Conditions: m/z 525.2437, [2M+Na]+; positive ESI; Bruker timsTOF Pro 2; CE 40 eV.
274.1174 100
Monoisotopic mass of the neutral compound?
251.1270
Which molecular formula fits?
C12H17N3O3
Major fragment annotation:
274.1174 C12H17N3NaO3+
